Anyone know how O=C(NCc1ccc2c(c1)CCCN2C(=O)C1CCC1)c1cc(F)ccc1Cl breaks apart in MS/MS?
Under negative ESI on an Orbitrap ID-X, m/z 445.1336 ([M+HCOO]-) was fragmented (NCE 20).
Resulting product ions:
strong (>30%): 399.1281 44.9978
medium (5-30%): 269.1291 128.9911
